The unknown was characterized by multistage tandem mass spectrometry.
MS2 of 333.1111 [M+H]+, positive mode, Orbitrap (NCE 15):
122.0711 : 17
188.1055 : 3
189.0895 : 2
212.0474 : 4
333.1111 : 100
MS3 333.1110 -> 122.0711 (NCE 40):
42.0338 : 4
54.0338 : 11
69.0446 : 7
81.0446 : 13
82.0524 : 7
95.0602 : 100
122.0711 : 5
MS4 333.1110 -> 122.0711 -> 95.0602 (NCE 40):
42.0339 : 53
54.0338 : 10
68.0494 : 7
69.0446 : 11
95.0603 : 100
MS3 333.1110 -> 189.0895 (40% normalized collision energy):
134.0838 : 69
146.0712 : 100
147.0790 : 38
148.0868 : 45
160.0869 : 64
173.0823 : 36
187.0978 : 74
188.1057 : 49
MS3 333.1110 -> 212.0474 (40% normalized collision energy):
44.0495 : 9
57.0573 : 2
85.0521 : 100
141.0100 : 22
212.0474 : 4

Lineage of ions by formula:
C16H18ClN4O2+ -(C10H10ClNO2)-> C6H8N3+ -(CHN)-> C5H7N2+
C16H18ClN4O2+ -(C6H7N3)-> C10H11ClNO2+
{"formula": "C16H17ClN4O2", "smiles": "Cc1cc2n(CCNC(=O)COc3ccc(Cl)cc3)ccn2n1"}
